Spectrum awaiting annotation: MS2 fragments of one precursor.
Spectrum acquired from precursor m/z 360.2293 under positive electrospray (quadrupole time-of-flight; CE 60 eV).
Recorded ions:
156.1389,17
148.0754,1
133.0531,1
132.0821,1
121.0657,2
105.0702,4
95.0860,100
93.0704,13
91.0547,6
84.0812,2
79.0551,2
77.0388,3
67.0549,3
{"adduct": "[M+H]+", "formula": "C20H29N3O3", "smiles": "Cc1cc(C)cc(OCc2noc(CN(C)C3CCC(CO)CC3)n2)c1", "name": "{4-[({3-[(3,5-dimethylphenoxy)methyl]-1,2,4-oxadiazol-5-yl}methyl)(methyl)amino]cyclohexyl}methanol"}
